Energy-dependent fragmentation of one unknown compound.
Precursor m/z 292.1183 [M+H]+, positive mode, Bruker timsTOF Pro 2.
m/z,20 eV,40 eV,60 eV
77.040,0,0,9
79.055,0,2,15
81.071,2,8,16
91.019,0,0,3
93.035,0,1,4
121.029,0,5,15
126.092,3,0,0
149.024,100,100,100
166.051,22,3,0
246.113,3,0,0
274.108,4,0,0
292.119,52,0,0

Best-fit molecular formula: C15H17NO5
Any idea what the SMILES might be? O=C(NC1CCC(C(=O)O)CC1)c1cccc2c1OCO2
